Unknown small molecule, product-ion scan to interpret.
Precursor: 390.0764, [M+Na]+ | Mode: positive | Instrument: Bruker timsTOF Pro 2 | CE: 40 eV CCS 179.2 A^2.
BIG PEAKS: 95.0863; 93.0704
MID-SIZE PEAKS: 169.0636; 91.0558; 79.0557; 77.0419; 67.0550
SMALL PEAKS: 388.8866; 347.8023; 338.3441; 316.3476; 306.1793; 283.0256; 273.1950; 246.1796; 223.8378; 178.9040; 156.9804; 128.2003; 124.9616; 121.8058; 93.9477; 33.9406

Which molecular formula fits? C15H17F4NO3S. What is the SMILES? CN(C(C1CC1)C1CC1)S(=O)(=O)c1c(F)cccc1OC(F)(F)F. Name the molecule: N-(dicyclopropylmethyl)-2-fluoro-N-methyl-6-(trifluoromethoxy)benzene-1-sulfonamide.
